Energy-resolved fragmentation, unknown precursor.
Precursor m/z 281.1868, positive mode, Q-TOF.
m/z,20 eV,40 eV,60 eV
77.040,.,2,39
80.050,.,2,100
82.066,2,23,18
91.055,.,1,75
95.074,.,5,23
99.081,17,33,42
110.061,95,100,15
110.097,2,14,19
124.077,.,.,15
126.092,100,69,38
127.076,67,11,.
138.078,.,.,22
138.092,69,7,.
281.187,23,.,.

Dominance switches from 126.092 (C7H12NO+) to 80.050 (C5H6N+) across the collision energy range.
adduct: [M+H]+
formula: C15H24N2O3
smiles: CCc1noc(CC)c1CNC(=O)C1CCCOC1C
name: N-[(3,5-diethyl-1,2-oxazol-4-yl)methyl]-2-methyloxane-3-carboxamide
